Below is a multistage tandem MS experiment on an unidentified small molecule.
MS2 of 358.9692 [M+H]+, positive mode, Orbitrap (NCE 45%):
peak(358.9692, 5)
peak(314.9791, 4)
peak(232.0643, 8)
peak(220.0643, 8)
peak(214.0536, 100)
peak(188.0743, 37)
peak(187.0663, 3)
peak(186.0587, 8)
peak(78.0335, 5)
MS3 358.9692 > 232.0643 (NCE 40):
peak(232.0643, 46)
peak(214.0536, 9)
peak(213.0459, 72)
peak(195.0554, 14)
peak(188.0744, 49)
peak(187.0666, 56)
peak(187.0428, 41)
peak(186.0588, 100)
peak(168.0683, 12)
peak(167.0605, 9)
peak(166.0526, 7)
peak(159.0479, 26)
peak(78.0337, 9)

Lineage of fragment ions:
C12H9FIN2O2+ -(I)-> C12H9FN2O2+
Q: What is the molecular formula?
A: C12H8FIN2O2
Q: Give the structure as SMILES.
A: O=C(O)c1ccncc1Nc1ccc(I)cc1F
